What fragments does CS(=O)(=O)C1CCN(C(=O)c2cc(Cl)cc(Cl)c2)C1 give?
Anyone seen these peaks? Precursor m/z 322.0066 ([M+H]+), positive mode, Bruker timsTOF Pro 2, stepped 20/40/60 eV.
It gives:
- 108.9845   12
- 144.9611   47
- 172.9573   100
- 322.0071   22
Ion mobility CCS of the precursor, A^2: 168.9
